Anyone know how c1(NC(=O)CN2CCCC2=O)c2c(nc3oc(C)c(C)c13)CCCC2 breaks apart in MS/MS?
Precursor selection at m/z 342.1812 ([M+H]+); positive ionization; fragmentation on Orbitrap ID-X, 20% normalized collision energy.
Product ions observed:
(342.1817 999) (C19H24N3O3+)
(217.1340 406) (C13H17N2O+)
(98.0601 38) (C5H8NO+)
(126.0550 31) (C6H8NO2+)
